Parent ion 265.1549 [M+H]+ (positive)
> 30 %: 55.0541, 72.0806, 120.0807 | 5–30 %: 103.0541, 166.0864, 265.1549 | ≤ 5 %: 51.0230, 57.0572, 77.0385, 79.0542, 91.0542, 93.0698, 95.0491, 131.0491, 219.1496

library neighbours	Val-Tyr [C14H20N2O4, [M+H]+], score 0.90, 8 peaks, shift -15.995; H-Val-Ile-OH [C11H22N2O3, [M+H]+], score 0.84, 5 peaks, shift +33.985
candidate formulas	C14H20N2O3 (+0.9 ppm), C12H22F2N2S (+1.7 ppm), C11H21FN2O4 (-3.5 ppm), C9H21ClN6O (+4.1 ppm), C8H21N6O2P (+4.8 ppm); 6 CHNOPSFCl formulas within 5 ppm
formula	C14H20N2O3
fragments	120.0807 C8H10N+, 72.0806 C4H10N+, 55.0541 C4H7+
smiles	CC(C)C(N)C(=O)NC(Cc1ccccc1)C(=O)O
name	H-val-phe-oh
instrument	Orbitrap ID-X, MSn scans merged into one pseudo-MS2
collision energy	merged NCE 15/20/40/60
